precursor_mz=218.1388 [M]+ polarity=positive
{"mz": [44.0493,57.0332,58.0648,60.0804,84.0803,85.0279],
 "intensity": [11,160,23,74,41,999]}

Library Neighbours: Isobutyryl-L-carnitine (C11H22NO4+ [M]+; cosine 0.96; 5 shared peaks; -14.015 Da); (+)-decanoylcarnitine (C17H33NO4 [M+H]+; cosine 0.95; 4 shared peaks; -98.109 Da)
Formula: C10H20NO4+
Fragments: 85.0279 C4H5O2+; 84.0803 C5H10N+; 60.0804 C3H10N+; 57.0332 C3H5O+
Np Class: Fatty acids / Fatty esters
Smiles: CCC(=O)OC(CC(=O)O)C[N+](C)(C)C
Name: Propionyl-L-Carnitine
Main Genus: Homo
Instrument: Orbitrap ID-X
Collision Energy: 60% (normalized)
